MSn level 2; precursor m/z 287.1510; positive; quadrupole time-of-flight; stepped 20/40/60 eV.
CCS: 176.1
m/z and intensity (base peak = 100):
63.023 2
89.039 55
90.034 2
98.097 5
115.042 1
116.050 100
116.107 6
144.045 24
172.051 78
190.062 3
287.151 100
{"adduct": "[M+H]+", "formula": "C15H18N4O2", "smiles": "CC1(O)CCN(C(=O)c2cc(-c3ccncc3)[nH]n2)CC1"}
